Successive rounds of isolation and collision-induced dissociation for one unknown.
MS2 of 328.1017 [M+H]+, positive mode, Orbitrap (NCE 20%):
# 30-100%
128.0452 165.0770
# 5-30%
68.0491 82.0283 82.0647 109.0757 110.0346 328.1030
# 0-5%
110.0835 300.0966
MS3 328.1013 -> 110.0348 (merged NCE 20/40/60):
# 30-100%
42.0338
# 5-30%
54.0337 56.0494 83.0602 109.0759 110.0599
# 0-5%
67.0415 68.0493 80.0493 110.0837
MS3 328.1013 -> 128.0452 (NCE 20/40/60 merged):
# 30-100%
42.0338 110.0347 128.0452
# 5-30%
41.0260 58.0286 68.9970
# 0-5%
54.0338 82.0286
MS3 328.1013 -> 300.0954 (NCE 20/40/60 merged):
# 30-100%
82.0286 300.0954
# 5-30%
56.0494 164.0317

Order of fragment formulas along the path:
C13H13F3N5O2+ -(C9H9F3N2O)-> C4H4N3O+
C13H13F3N5O2+ -(N2)-> C13H13F3N3O2+
{"formula": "C13H12F3N5O2", "smiles": "Cn1cc(C(=O)N2CC(Oc3ccnc(C(F)(F)F)c3)C2)nn1"}
